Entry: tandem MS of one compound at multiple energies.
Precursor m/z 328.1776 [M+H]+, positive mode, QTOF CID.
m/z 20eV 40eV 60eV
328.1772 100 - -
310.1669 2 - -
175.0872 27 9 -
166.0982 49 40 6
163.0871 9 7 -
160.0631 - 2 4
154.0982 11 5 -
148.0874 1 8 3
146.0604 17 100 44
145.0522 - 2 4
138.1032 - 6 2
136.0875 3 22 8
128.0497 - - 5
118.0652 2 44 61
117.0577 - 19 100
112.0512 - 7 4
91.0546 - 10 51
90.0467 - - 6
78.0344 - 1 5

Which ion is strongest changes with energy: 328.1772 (C17H22N5O2+) at the low end, 117.0577 (C8H7N+) at the high end.
Assigned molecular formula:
C17H21N5O2
Which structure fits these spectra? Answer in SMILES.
Cc1nnc(C2OCCC2CNC(=O)c2cccnc2C2CC2)[nH]1
Compound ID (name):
2-cyclopropyl-N-{[(2S,3S)-2-(5-methyl-4H-1,2,4-triazol-3-yl)oxolan-3-yl]methyl}pyridine-3-carboxamide
